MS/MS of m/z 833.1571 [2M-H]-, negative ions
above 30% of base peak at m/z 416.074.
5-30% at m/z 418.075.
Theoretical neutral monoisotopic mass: 417.0817
Formula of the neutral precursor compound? C19H19N3O4S2
Major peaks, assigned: 416.074 C19H18N3O4S2-
Rings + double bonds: 12
MS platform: Bruker timsTOF Pro 2
Energy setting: 20 eV
Collision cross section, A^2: 269.7
